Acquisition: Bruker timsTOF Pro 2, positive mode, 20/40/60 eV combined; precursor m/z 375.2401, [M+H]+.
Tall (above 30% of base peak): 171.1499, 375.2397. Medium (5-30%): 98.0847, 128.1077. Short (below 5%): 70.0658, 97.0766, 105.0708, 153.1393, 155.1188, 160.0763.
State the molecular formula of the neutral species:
C20H30N4O3
What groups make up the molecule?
alcohol, tertiary amine, benzene ring, piperazine
Structure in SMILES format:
C1CN(C(CC)CO)CCN1Cc1nc(COc2cc(C)cc(C)c2)no1
